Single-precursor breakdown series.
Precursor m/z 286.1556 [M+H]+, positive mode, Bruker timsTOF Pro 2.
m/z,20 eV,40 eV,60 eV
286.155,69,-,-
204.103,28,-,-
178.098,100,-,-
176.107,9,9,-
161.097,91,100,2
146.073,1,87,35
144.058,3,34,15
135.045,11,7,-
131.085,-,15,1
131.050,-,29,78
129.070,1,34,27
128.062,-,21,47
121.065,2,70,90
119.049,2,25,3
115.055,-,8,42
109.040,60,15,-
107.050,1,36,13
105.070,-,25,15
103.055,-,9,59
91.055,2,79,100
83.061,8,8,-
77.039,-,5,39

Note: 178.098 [C9H12N3O+] is the top peak at low CE, replaced by 91.055 [C7H7+] once the energy is high.
Fragments	178.098 C9H12N3O+, 161.097 C11H13O+, 146.073 C8H8N3+, 144.058 C8H6N3+, 131.085 C10H11+, 131.050 C9H7O+, 129.070 C10H9+, 128.062 C10H8+
Formula	C16H19N3O2
Smiles	N1(c2nc(C3CC3)no2)CCCC1c1ccc(OC)cc1
